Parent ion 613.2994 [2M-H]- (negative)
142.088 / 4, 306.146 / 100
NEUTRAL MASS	307.1532
FORMULA	C15H21N3O4
FRAGMENTS	306.146 C15H20N3O4-; 142.088 C7H12NO2-
GROUPS	carboxylic acid, urea, piperidine
SMILES	O=C(NCc1cc(C2CC2)no1)N1CCCC(CC(=O)O)C1
INSTRUMENT	Bruker timsTOF Pro 2
COLLISION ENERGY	20 eV
CCS	234.7
